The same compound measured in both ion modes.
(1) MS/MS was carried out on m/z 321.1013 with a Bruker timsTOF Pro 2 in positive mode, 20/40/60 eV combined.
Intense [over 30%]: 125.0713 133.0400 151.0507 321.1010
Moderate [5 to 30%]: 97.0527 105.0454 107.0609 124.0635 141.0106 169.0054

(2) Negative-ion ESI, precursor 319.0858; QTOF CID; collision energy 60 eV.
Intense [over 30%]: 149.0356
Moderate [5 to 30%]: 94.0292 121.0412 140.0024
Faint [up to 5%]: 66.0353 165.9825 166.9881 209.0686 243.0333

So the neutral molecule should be 320.0940 from 321.1013 as [M+H]+, 320.0931 from 319.0858 as [M-H]-.
1. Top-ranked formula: C16H17ClN2O3
2. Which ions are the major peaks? from the [M+H]+ precursor, 151.0507 C7H7N2O2+, 141.0106 C7H6ClO+, 133.0400 C7H5N2O+, 125.0713 C6H9N2O+, 124.0635 C6H8N2O+
3. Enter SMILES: CCOc1c(Cl)cccc1CC(=O)Nc1c[nH]c(=O)c(C)c1
